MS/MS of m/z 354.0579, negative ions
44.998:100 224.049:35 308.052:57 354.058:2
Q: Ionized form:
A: [M+HCOO]-
Q: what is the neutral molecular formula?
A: C15H16ClNO2S
Q: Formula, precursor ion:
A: C16H17ClNO4S-
Q: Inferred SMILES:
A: C(NC(=O)CCc1cccc(Cl)c1)C(O)c1cccs1
Q: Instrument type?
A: Orbitrap ID-X
Q: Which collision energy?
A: NCE 15
